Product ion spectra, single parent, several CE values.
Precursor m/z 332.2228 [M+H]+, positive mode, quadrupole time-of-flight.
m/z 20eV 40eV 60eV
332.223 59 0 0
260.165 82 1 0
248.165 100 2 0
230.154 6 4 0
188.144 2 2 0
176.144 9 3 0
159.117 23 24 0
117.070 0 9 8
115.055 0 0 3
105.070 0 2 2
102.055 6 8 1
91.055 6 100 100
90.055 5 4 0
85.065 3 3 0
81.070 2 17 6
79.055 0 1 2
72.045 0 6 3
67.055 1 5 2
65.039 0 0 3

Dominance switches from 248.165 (C15H22NO2+) to 91.055 (C7H7+) across the collision energy range.
FORMULA	C20H29NO3
SMILES	O=C(CCOC1CCOCC1)NC1CCCCC1c1ccccc1
